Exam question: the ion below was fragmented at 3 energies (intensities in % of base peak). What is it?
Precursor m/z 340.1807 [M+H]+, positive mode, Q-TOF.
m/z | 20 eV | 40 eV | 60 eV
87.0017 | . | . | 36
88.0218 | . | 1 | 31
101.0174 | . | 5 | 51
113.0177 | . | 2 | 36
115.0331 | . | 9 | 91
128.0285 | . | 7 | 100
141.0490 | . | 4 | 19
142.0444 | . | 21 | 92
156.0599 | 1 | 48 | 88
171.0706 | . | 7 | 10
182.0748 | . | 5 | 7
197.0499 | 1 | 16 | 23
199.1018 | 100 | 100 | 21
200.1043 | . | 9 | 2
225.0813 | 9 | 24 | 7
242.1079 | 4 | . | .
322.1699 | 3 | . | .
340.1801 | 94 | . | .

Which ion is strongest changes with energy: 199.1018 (C8H15N4S+) at the low end, 128.0285 (C4H6N3S+) at the high end.
- Main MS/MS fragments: 225.0813 C9H13N4OS+; 199.1018 C8H15N4S+; 197.0499 C7H9N4OS+; 171.0706 C6H11N4S+; 156.0599 C6H10N3S+; 142.0444 C5H8N3S+; 141.0490 C6H9N2S+; 128.0285 C4H6N3S+
- Determine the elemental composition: C15H25N5O2S
- Candidate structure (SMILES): Cc1nsc(N2CCCN(C(=O)NC3CCC(O)CC3)CC2)n1
